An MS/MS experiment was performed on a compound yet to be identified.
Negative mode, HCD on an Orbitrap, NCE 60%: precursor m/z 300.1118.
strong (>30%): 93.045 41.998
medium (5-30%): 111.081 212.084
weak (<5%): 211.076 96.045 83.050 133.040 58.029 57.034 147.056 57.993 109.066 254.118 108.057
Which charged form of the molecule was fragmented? [M+Cl]-
Deduce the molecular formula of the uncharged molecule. C13H19N3O3
Best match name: pyroxamide
Propose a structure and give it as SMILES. O=C(CCCCCCC(=O)Nc1cccnc1)NO
